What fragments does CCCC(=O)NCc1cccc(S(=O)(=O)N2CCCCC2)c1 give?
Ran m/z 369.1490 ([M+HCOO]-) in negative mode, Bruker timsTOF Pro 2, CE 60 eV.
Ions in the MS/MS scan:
**DOMINANT [over 30%]** 148.0425 [C5H10NO2S-]
**INTERMEDIATE [5 to 30%]** 184.0036,168.0129 [C7H6NO2S-],150.0014 [C7H4NOS-],133.0690,132.0452 [C8H6NO-],131.0381 [C8H5NO-],63.9626 [O2S-]
